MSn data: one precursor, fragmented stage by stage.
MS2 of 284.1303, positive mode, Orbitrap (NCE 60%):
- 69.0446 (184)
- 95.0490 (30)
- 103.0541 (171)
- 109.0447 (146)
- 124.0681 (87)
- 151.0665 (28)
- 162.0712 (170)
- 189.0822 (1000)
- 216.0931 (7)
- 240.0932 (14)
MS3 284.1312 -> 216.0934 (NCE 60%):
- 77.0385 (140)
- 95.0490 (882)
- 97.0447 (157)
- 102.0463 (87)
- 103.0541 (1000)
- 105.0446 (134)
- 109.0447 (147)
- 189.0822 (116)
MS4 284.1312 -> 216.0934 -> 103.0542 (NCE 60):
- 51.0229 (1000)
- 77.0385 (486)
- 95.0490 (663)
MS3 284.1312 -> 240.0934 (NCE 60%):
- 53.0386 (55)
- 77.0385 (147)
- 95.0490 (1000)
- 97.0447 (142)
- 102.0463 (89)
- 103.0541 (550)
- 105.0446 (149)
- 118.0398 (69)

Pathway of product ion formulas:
C15H15FN5+ -(C3H4N2)-> C12H11FN3+ -(C4H4FN3)-> C8H7+
C15H15FN5+ -(CH4N2)-> C14H11FN3+
1. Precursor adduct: [M+H]+
2. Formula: C15H14FN5
3. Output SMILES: CCc1cc(Nc2cc(-n3ccnc3)ncn2)ccc1F
